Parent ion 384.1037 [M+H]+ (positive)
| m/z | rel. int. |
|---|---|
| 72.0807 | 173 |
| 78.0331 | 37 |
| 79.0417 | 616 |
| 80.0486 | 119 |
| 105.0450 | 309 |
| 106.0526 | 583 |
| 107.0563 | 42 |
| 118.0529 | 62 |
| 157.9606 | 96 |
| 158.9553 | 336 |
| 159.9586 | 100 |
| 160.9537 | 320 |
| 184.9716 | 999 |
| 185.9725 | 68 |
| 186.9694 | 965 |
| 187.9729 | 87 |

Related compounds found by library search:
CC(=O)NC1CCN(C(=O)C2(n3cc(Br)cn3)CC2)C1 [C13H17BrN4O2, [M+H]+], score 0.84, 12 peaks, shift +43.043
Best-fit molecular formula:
C15H22BrN5O2
Peak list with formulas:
184.9716 C6H6BrN2+; 158.9553 C4H4BrN2+; 118.0529 C7H6N2+; 106.0526 C6H6N2+; 105.0450 C6H5N2+; 79.0417 C5H5N+; 78.0331 C5H4N+; 72.0807 C4H10N+
Translate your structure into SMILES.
CN(C)CCN1CN(C(=O)C2(n3cc(Br)cn3)CC2)C(C)C1=O
Instrument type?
Bruker timsTOF Pro 2
CE:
60 eV
CCS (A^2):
185.8
